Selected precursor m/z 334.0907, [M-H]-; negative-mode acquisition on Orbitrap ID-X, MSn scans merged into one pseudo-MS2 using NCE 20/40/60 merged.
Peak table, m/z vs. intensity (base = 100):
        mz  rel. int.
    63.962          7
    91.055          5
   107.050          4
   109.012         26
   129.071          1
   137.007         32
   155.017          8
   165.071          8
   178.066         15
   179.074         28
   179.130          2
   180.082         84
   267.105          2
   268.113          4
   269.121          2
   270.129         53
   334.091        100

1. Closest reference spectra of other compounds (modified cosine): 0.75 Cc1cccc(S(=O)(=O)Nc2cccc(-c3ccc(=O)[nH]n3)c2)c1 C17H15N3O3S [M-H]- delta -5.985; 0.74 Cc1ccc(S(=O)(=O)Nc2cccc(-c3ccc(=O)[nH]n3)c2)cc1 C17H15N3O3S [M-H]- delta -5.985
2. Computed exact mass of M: 335.0980
3. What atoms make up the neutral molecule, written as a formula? C20H17NO2S
4. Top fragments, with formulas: 180.082 C13H10N-, 179.074 C13H9N-, 137.007 C7H5OS-
5. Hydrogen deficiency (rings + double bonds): 13
6. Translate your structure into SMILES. Cc1ccccc1S(=O)(=O)Nc1ccc2c(c1)Cc1ccccc1-2
